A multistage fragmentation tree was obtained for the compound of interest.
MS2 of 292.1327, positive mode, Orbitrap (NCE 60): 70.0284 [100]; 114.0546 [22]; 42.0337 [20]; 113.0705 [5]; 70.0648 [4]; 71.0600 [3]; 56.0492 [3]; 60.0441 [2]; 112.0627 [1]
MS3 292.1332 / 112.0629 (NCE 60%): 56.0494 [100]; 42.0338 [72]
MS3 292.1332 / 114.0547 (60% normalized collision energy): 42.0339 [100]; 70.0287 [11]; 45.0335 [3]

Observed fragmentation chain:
C11H22N3O4S+, minus C6H14NO3S gives C5H8N2O+
C11H22N3O4S+, minus C6H14N2O2S gives C5H8NO2+
Q: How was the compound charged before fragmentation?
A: [M+H]+
Q: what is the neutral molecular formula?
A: C11H21N3O4S
Q: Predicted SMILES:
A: CCS(=O)(=O)N1CCN(C(=O)N2CCOCC2)CC1
Q: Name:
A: 4-[4-(ethanesulfonyl)piperazine-1-carbonyl]morpholine
